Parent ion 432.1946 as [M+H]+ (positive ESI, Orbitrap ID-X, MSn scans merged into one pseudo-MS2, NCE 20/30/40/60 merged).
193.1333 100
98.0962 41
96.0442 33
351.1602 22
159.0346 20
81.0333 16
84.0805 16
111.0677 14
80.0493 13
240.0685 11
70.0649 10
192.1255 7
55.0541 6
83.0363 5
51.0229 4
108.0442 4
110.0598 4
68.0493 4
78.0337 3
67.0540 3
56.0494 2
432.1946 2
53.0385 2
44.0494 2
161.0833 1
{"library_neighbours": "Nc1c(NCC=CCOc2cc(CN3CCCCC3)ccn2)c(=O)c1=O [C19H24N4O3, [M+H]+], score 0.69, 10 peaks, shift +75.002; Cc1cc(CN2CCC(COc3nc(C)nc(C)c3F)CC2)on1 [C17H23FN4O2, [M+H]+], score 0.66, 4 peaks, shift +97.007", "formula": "C22H29N3O4S", "rdbe": "10", "smiles": "c1ccoc1C[S+]([O-])CC(=O)NCC=CCOc1cc(CN2CCCCC2)ccn1", "name": "lafutidine"}
